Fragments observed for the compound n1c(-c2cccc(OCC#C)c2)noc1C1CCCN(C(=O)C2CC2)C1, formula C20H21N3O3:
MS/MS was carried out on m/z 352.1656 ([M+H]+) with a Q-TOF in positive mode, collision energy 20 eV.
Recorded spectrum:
69.0337=6 C4H5O+
84.0811=13 C5H10N+
112.0761=22 C6H10NO+
152.1072=32 C9H14NO+
180.1024=61
284.1400=57 C16H18N3O2+
352.1665=100 C20H22N3O3+
